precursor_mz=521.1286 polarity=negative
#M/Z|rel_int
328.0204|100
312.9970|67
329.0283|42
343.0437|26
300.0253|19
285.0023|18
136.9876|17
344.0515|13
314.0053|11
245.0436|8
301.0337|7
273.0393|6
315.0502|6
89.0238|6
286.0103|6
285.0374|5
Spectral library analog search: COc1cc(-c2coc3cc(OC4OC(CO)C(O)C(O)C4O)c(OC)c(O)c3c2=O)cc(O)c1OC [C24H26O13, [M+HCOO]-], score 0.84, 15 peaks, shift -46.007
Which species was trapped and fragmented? [M-H]-
Best-fit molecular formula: C24H26O13
2D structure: COc1cc(OC)c(-c2coc3cc(OC4OC(CO)C(O)C(O)C4O)c(OC)c(O)c3c2=O)cc1O
MS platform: Orbitrap ID-X
Energy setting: 60% (normalized)
